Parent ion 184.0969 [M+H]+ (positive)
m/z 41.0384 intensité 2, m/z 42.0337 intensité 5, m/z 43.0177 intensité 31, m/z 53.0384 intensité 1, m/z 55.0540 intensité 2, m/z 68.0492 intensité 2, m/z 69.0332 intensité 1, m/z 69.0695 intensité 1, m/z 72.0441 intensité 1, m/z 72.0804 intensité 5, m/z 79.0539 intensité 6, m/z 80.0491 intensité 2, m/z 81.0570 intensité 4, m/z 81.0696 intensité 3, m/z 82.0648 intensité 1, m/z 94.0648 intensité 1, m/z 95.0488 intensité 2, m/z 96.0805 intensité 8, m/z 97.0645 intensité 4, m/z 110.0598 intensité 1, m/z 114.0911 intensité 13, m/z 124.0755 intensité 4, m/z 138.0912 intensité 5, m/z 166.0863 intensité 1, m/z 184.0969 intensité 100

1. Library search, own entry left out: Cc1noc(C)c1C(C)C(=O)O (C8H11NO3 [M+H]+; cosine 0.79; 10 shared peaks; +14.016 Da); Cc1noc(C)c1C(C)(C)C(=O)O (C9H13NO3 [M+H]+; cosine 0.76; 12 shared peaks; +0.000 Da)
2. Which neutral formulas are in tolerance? C9H13NO3 (+0.4 ppm), C7H15F2NS (+1.6 ppm)
3. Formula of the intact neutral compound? C9H13NO3
4. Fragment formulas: 138.0912 C8H12NO+, 96.0805 C6H10N+, 43.0177 C2H3O+
5. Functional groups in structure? carboxylic acid
6. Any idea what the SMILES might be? CCC(C(=O)O)c1c(C)noc1C
7. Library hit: 2-(dimethyl-1,2-oxazol-4-yl)butanoic acid
8. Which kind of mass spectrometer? Orbitrap ID-X
9. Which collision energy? NCE 20/30/60 merged
